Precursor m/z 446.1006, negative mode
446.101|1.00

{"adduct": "[M+Cl]-", "candidate_formulas": "C14H26Cl2F3N3O3 (+2.1 ppm), C19H21N7S2 (+3.0 ppm), C17H24F3NO5S (-3.7 ppm), C22H25Cl2F2N (-4.9 ppm); 86 CHNOPSFCl formulas within 5 ppm", "formula": "C17H24F3NO5S", "rdbe": "5", "instrument": "Orbitrap ID-X", "collision_energy": "15% (normalized)"}
